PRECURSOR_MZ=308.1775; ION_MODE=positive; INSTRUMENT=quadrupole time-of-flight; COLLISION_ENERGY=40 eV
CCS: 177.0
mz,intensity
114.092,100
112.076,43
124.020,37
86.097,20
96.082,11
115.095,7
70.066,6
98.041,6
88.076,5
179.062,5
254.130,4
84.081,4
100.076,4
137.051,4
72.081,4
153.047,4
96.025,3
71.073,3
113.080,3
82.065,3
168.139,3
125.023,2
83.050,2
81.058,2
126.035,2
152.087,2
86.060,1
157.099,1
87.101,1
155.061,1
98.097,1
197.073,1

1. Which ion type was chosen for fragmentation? [M+H]+
2. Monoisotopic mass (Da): 307.1696
3. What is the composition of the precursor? C16H23FN3O2+
4. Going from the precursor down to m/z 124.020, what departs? C10H20N2O
5. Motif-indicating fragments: 100.076 = methylene-morpholinium
6. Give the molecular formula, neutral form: C16H22FN3O2
7. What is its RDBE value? 7
8. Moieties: amide; tertiary amine; pyridine; morpholine; aryl fluoride
9. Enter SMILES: c1cncc(F)c1C(=O)N(CC1CC1)CC1CN(C)CCO1
